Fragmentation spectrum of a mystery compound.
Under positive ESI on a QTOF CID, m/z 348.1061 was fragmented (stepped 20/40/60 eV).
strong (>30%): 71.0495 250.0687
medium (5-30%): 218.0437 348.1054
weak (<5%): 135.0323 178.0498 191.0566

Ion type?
[M+H]+
Monoisotopic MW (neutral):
347.0981
Best-matching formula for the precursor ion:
C15H17F3NO5+
Neutral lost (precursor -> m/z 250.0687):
C5H6O2
Which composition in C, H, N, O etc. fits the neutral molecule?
C15H16F3NO5
Degree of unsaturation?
7
Which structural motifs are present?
ester; amide; methoxy; benzene ring; trifluoromethyl
What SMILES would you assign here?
COC(=O)c1ccc(NC(=O)C2CCCO2)c(OCC(F)(F)F)c1
Molecule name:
methyl 4-(oxolane-2-amido)-3-(2,2,2-trifluoroethoxy)benzoate
